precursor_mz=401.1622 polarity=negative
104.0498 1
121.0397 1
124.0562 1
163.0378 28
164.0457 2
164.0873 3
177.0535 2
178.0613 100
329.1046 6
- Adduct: [M-H]-
- Theoretical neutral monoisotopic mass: 402.1703
- Neutral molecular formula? C20H23FN4O4
- IHD? 11
- What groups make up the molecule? amide, methoxy, benzene ring, pyrimidine, aryl fluoride
- Structure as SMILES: c1(C)ccc(NC(=O)c2cc3c(=O)n(C)c(=O)n(C)c3n2CCCOC)cc1F
- Instrument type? Orbitrap ID-X
- CE: NCE 60
